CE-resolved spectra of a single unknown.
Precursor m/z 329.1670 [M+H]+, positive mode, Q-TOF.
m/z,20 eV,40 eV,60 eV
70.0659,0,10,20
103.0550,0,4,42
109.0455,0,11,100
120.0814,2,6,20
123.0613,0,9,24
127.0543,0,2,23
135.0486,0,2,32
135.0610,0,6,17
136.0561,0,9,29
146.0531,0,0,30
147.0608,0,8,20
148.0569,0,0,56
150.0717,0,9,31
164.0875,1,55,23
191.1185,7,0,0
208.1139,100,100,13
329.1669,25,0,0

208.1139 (C12H15FNO+) rules the low-energy spectrum, and 109.0455 (C7H6F+) rules the high-energy one.
Question: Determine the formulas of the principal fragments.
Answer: 208.1139 C12H15FNO+; 164.0875 C10H11FN+; 150.0717 C9H9FN+; 148.0569 C9H7FN+; 147.0608 C10H8F+; 146.0531 C10H7F+; 136.0561 C8H7FN+; 135.0610 C9H8F+
Question: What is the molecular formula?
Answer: C19H21FN2O2
Question: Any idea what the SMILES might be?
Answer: CC(C(=O)Nc1ccccc1)N1CCOC(c2cccc(F)c2)C1
Question: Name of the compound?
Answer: 2-[2-(3-fluorophenyl)morpholin-4-yl]-N-phenylpropanamide
